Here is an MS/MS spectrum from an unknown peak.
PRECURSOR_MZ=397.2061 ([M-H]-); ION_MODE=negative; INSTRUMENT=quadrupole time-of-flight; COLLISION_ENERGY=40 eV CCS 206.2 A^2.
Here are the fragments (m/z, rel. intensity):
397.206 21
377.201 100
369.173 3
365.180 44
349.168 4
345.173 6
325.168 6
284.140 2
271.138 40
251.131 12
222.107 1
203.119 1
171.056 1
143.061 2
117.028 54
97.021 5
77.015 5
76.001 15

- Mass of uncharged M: 398.2129
- Precursor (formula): C19H27F2N4O3-
- Label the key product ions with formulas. 377.201 C19H26FN4O3-; 365.180 C18H23F2N4O2-; 271.138 C12H17F2N4O-; 251.131 C12H16FN4O-; 117.028 C4H3F2N2-
- Label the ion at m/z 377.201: C19H26FN4O3-
- Losses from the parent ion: FH (hydrogen fluoride) to 377.201; CH4O (methanol) to 365.180
- Molecular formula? C19H28F2N4O3
- Count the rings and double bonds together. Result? 7
- Identify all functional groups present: amide, methoxy, piperidine, pyrazole
- Molecular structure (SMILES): CCC1CN(C(=O)CC2(OC)CCC2)CCC1NC(=O)c1cc(C(F)F)[nH]n1
